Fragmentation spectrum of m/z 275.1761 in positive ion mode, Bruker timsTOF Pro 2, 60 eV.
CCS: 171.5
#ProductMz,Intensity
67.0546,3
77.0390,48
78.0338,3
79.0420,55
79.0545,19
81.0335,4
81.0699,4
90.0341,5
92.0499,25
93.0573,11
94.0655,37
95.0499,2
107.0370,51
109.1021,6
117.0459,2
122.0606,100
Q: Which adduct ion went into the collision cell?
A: [M+H]+
Q: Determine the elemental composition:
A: C16H22N2O2
Q: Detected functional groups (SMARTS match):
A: amide; methoxy; pyridine
Q: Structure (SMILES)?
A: c1(CC(=O)NCC2CC3CCC2C3)cccc(OC)n1
